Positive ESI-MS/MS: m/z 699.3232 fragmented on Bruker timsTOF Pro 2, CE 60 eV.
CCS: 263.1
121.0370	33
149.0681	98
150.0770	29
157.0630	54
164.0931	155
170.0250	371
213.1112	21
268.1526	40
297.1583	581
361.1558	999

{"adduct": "[2M+Na]+", "neutral_mass": "338.1664", "formula": "C17H26N2O3S", "fragments": "361.1558 C17H26N2NaO3S+, 170.0250 C5H9NNaO2S+, 149.0681 C6H10N2NaO+", "smiles": "CCc1ccc(C2CN(C(=O)NC(C)CS(C)=O)CCO2)cc1"}
